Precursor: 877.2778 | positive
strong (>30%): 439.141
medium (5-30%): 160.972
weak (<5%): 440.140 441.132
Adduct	[2M+H]+
Neutral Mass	438.1338
Formula	C19H24Cl2N6O2
Fragments	439.141 C19H25Cl2N6O2+
Instrument	Bruker timsTOF Pro 2
Collision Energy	40 eV
Ccs	268.3
